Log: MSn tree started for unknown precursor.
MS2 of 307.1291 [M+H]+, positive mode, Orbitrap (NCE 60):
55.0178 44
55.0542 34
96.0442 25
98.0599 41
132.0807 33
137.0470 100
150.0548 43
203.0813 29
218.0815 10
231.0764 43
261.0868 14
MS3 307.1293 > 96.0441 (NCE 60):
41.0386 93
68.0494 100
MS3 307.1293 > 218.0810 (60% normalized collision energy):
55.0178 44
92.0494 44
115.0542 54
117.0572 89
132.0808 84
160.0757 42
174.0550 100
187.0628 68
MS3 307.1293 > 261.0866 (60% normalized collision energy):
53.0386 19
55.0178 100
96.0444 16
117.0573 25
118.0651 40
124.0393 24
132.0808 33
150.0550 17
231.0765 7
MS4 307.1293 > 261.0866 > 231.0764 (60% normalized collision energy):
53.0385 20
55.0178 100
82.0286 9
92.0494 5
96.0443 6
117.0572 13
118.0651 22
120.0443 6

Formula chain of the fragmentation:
C15H19N2O5+ -(C10H13NO4)-> C5H6NO+
C15H19N2O5+ -(C3H7NO2)-> C12H12NO3+
C15H19N2O5+ -(C2H6O)-> C13H13N2O4+ -(CH2O)-> C12H11N2O3+
Which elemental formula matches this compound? C15H18N2O5
Which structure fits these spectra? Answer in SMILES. CCOC(=O)NCC1CC(=O)N(c2ccc3c(c2)OCO3)C1
